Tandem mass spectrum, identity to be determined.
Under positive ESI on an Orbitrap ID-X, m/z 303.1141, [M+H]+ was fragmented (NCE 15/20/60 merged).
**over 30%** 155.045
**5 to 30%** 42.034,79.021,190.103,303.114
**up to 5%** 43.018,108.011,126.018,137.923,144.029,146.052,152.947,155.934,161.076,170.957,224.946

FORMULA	C16H15FN2O3
GROUPS	carboxylic acid, tertiary amine, benzene ring, aryl fluoride
SMILES	O=C(O)c1coc(CN2CC=C(c3ccc(F)cc3)CC2)n1
